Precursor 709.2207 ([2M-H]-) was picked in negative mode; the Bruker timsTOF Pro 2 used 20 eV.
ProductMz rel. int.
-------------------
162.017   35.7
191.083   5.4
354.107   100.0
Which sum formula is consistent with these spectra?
C16H16F3N3O3
Hydrogen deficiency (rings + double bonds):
9
2D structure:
CC(C)(COc1ccc(C(F)(F)F)cn1)NC(=O)c1ccc(O)nc1
Identified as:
6-hydroxy-N-(2-methyl-1-{[5-(trifluoromethyl)pyridin-2-yl]oxy}propan-2-yl)pyridine-3-carboxamide
